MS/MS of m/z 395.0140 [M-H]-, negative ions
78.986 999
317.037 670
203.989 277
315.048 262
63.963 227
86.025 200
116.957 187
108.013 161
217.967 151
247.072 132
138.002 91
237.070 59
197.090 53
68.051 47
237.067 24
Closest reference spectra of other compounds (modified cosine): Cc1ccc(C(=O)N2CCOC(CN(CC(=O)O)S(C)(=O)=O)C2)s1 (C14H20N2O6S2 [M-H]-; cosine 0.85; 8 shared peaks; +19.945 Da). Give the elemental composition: C13H17ClN2O6S2. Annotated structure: Clc1ccc(C(=O)N2CCOC(CN(CC(=O)O)S(C)(=O)=O)C2)s1. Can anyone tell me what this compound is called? 2-(N-{[4-(5-chlorothiophene-2-carbonyl)morpholin-2-yl]methyl}methanesulfonamido)acetic acid. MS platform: Bruker timsTOF Pro 2. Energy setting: 40 eV. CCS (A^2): 182.2.
